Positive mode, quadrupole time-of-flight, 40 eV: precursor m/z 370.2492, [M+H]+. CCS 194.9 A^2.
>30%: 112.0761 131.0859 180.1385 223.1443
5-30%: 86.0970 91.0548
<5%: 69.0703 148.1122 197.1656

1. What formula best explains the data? C22H31N3O2
2. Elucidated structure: c1(C2CCC2NC(=O)NC2CCC(C(=O)N3CCCCC3)C2)ccccc1
